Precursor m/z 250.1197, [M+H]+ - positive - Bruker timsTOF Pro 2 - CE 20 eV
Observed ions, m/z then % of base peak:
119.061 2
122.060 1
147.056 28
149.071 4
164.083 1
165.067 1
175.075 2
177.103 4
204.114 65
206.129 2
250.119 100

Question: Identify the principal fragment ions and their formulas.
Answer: 204.114 C11H14N3O+; 149.071 C8H9N2O+; 147.056 C8H7N2O+
Question: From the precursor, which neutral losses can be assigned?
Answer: CH2O2 (formic acid (or H2O + CO)) to 204.114
Question: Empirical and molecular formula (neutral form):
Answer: C12H15N3O3
Question: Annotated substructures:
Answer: carboxylic acid; amide; pyrimidine
Question: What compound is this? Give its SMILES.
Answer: CCC(NC(=O)c1cncnc1C1CC1)C(=O)O
